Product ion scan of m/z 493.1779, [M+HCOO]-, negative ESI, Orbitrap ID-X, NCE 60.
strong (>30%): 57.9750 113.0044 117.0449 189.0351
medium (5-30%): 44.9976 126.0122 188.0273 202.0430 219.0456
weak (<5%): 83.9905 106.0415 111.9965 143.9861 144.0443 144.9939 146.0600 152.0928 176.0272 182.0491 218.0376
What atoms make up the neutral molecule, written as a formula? C22H24N8OS
Structural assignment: c1(CSc2nnc(CCc3ccccc3O)n2-c2ccccc2)nc(N)nc(N(C)C)n1
